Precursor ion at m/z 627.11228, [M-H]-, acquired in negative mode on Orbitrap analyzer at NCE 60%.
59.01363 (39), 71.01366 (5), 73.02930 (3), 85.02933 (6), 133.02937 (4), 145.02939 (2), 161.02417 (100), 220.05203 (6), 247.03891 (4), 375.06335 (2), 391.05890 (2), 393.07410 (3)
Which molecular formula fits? C33H24O13. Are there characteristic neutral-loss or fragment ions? 59.01363 = acetate or sugar cross-ring ion. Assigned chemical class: Coumarins and derivatives / Coumarin glycosides. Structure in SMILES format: CC1OC(Oc2ccc3ccc(=O)oc3c2-c2c(O)ccc3cc(Oc4ccc5ccc(=O)oc5c4)c(=O)oc23)C(O)C(O)C1O. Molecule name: Edgeworoside A. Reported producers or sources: Edgeworthia chrysantha.
